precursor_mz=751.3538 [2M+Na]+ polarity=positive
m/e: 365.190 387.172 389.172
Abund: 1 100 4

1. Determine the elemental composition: C19H28N2O3S
2. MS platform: Bruker timsTOF Pro 2
3. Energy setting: 40 eV
4. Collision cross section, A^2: 274.2
